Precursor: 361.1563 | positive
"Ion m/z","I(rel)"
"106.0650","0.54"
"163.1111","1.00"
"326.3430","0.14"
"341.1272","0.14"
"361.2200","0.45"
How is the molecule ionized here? [M+H]+
Formula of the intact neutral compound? C19H21FN2O4
What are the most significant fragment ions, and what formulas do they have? 106.0650 C7H8N+
What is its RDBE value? 10
Molecular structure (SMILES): O=C(c1coc(C2CCOCC2)n1)N1CCOC(c2ccccc2F)C1
MS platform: Bruker timsTOF Pro 2
CE: 20/40 eV combined
Collision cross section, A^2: 273.1
